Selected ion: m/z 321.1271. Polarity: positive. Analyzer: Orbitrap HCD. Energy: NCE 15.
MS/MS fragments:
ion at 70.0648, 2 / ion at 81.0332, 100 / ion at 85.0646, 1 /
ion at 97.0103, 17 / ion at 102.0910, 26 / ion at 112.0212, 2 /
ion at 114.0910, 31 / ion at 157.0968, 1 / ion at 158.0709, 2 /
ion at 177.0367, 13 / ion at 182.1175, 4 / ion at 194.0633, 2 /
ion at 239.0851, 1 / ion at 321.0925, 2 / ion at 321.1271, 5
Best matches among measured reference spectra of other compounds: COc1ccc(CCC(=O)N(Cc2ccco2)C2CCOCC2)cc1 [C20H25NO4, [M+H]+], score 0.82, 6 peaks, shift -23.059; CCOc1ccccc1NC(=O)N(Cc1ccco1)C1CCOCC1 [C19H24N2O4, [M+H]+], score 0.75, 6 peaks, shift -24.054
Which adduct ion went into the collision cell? [M+H]+
Which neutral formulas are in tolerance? C16H20N2O3S (+1.1 ppm), C13H24ClF3OS (+3.0 ppm), C17H13FN6 (+3.9 ppm); 29 CHNOPSFCl formulas within 5 ppm
Molecular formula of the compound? C16H20N2O3S
Fragment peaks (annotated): 182.1175 C10H16NO2+, 114.0910 C6H12NO+, 102.0910 C5H12NO+, 97.0103 C5H5S+, 81.0332 C5H5O+
Structure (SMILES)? O=C(NCc1cccs1)N(Cc1ccco1)C1CCOCC1
